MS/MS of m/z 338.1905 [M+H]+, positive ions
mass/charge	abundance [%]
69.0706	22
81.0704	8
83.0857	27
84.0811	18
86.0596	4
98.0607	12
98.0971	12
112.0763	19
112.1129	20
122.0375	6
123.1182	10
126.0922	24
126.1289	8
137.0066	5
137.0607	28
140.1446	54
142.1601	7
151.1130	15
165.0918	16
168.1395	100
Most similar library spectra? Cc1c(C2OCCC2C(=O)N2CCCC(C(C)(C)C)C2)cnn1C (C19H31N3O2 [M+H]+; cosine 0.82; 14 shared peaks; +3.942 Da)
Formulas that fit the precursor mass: C10H27N9S2 (+0.4 ppm), C14H25F6NO (-2.4 ppm), C17H27N3O2S (+2.4 ppm); 30 CHNOPSFCl formulas within 10 ppm
Deduce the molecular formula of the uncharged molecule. C17H27N3O2S
Which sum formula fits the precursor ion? C17H28N3O2S+
Major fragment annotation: 168.1395 C10H18NO+, 140.1446 C9H18N+, 83.0857 C6H11+
Give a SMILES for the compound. CCCC1CCCN(C(=O)CC(NC(N)=O)c2cccs2)CC1
Name: [3-oxo-3-(4-propylazepan-1-yl)-1-(thiophen-2-yl)propyl]urea
Instrument: Bruker timsTOF Pro 2
Which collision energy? 40 eV
Collision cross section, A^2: 183.7
